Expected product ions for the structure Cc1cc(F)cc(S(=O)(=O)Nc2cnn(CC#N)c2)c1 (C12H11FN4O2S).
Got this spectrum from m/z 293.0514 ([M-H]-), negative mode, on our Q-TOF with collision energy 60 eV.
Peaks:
109.0466:999 89.0405:518 125.0409:100 173.0075:54 94.0415:23
Collision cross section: 164.0
